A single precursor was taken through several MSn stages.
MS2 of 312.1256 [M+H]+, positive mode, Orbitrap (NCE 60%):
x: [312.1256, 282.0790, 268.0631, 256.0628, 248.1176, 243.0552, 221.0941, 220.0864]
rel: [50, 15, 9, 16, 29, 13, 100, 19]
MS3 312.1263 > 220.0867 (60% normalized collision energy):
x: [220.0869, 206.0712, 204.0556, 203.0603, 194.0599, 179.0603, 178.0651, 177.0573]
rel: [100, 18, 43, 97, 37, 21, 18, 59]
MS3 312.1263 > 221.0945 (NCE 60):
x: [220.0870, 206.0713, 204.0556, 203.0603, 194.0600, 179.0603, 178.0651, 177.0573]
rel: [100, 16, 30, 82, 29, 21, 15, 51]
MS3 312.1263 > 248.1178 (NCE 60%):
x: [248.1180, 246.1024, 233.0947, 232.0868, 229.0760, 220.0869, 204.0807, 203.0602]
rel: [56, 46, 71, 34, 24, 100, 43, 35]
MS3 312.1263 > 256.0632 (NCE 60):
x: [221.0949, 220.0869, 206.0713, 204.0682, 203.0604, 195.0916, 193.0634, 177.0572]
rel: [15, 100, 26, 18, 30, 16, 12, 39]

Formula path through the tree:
C18H19ClN3+ -(C4H9Cl)-> C14H10N3+
C18H19ClN3+ -(C4H8Cl)-> C14H11N3+
C18H19ClN3+ -(C2H5Cl)-> C16H14N3+
C18H19ClN3+ -(C4H8)-> C14H11ClN3+
Identify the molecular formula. C18H18ClN3
Top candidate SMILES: CCC1CCc2nc(N)c(C#N)c(-c3ccccc3Cl)c2C1
